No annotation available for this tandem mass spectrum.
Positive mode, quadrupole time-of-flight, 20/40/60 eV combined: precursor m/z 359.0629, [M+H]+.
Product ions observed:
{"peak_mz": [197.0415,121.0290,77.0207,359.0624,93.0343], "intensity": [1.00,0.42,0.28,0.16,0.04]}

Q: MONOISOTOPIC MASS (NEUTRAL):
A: 358.0547
Q: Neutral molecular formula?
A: C13H12F2N4O4S
Q: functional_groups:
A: amide, sulfone, benzene ring
Q: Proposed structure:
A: CS(=O)(=O)c1nnc(NC(=O)c2ccc(OC3CC3(F)F)cc2)[nH]1
